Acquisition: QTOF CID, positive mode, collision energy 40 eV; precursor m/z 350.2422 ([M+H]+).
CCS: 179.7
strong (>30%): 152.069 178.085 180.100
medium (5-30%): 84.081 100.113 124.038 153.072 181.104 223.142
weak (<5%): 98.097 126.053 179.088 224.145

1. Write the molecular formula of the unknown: C17H30F3N3O
2. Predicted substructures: amide, secondary amine, tertiary amine, piperidine, trifluoromethyl
3. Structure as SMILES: CC(NC1CCN(CCC(F)(F)F)CC1)C(=O)N1CCCCC1C
